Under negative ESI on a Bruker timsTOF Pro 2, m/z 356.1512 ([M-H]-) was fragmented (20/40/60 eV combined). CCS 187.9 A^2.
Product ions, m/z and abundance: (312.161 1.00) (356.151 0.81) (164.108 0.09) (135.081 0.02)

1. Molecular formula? C20H23NO5
2. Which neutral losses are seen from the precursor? CO2 (carbon dioxide) to 312.161
3. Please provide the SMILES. COC(C(=O)N1CCC(Cc2occc2C(=O)O)CC1)c1ccccc1
